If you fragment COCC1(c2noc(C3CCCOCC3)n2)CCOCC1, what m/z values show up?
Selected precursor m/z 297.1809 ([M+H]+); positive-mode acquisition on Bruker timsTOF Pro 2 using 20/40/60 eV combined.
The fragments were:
mz: [171.113, 81.070, 297.181, 127.076, 79.055, 126.079, 122.061, 94.066, 154.086, 121.076, 139.087]
intensity: [100, 23, 14, 9, 9, 9, 9, 7, 6, 6, 5]
label: ["C8H15N2O2+", "C6H9+", "C15H25N2O4+", "C7H11O2+", "C6H7+", "C6H10N2O+", "C7H8NO+", null, null, "C7H9N2+", "C7H11N2O+"]
